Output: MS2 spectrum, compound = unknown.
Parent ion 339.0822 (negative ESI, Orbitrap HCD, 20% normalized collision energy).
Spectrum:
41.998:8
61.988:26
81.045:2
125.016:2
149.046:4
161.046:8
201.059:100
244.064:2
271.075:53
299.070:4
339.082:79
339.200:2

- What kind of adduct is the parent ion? [M-H]-
- Note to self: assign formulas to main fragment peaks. 299.070 C15H12ClN4O-, 271.075 C14H12ClN4-, 161.046 C7H5N4O-, 149.046 C6H5N4O-, 41.998 CNO-
- From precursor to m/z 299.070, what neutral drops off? F2H2
- Are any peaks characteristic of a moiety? 41.998 = cyanate
- Anyone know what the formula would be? C15H15ClF2N4O
- Double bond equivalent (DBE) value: 9
- Substructures: urea; benzene ring; pyrazole; aryl chloride
- Which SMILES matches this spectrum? Cn1ncc(NC(=O)N2CC(c3ccc(Cl)cc3)C2)c1C(F)F
